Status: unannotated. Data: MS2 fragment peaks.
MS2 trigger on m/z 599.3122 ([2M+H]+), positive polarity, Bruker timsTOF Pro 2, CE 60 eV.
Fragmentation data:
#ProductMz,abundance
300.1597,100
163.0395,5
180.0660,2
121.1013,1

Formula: C18H21NO3
Smiles: c1(C)ccc(C(=O)N2C3CC4CC(C3)CC2C4)cc1C(=O)O
